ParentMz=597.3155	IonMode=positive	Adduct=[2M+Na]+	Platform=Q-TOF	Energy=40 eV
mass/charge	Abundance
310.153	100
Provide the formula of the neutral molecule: C16H21N3O2
